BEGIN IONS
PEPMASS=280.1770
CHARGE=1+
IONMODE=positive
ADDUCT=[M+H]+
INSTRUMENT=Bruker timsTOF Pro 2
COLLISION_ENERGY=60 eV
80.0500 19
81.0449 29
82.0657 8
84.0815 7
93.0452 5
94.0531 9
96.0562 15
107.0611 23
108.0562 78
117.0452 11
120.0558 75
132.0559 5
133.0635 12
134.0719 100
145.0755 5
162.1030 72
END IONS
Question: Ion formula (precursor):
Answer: C13H22N5O2+
Question: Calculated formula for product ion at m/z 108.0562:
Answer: C5H6N3+
Question: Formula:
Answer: C13H21N5O2
Question: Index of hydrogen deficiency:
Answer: 6
Question: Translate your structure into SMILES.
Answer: COCC(N)C(=O)NC1CCCN(c2cccnn2)C1
